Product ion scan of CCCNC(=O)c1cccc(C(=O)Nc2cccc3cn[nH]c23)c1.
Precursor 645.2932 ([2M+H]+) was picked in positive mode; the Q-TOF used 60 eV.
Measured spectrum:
m/z	rel. int.	Annotation
190.087	33	C11H12NO2+
191.094	3
236.083	6	C14H10N3O+
264.077	100	C15H10N3O2+
323.148	2	C18H19N4O2+
CCS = 272.6
